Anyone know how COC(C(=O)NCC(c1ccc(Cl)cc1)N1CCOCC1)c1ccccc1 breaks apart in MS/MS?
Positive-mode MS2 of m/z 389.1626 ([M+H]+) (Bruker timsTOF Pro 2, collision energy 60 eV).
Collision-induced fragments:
# Dominant [over 30%]
191.0863,192.0942
# Intermediate [5 to 30%]
91.0549 [C7H7+],115.0549,121.0655 [C8H9O+],125.0160 [C7H6Cl+],149.0160 [C9H6Cl+],180.0937
